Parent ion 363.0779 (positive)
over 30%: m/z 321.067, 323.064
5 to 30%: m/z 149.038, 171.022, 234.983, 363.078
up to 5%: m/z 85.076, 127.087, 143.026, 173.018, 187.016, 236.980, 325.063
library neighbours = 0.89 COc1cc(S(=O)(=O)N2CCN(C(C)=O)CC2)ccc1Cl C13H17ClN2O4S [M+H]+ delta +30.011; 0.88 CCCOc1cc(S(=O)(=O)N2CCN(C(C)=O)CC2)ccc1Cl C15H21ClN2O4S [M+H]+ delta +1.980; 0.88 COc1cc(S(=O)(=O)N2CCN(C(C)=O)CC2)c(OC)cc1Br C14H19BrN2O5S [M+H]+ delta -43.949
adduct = [M+H]+
formula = C14H19ClN2O5S
fragments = 321.067 C12H18ClN2O4S+; 234.983 C8H8ClO4S+; 171.022 C6H7N2O2S+
rdbe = 6
smiles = COc1cc(S(=O)(=O)N2CCN(C(C)=O)CC2)c(OC)cc1Cl
instrument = Bruker timsTOF Pro 2
collision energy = 20 eV
ccs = 182.1
